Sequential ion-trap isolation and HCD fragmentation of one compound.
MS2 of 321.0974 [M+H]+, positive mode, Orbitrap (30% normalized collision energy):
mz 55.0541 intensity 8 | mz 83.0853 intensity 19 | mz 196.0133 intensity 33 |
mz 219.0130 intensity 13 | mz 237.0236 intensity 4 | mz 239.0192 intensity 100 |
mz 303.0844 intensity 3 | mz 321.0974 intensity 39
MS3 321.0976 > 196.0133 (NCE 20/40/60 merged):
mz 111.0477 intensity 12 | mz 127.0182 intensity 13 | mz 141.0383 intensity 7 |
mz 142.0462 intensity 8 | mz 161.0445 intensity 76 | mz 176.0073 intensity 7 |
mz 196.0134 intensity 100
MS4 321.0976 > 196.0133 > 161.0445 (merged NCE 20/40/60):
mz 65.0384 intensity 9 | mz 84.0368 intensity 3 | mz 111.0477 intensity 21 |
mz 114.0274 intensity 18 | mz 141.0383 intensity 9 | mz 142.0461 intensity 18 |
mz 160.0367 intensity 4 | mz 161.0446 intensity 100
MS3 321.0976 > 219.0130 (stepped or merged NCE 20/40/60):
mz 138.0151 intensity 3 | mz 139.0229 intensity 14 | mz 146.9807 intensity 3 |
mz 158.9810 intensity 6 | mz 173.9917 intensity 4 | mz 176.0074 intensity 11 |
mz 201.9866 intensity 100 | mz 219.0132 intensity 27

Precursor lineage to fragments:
C14H17ClF3N2O+ -(C7H11NO)-> C7H6ClF3N+ -(Cl)-> C7H6F3N+
C14H17ClF3N2O+ -(C6H11F)-> C8H6ClF2N2O+
{"formula": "C14H16ClF3N2O", "smiles": "C1(NC(=O)Nc2ccc(Cl)c(C(F)(F)F)c2)CCCCC1"}
